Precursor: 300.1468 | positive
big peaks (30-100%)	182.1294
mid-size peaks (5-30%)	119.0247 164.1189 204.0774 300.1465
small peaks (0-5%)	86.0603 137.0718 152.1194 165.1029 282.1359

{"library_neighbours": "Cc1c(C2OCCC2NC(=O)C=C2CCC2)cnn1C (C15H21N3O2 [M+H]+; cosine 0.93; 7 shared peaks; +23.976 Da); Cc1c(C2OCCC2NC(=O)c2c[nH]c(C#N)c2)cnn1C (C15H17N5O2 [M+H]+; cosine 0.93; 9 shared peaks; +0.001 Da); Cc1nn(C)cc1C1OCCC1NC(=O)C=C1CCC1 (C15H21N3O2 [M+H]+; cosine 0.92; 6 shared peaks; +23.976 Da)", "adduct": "[M+H]+", "formula": "C15H17N5O2", "precursor_ion": "C15H18N5O2+", "fragments": "204.0774 C10H10N3O2+; 182.1294 C9H16N3O+; 164.1189 C9H14N3+", "name": "5-cyano-N-[(2R,3S)-2-(1-ethyl-1H-pyrazol-4-yl)oxolan-3-yl]-1H-pyrrole-3-carboxamide", "smiles": "CCn1cc(C2OCCC2NC(=O)c2c[nH]c(C#N)c2)cn1", "instrument": "Bruker timsTOF Pro 2", "collision_energy": "20 eV"}
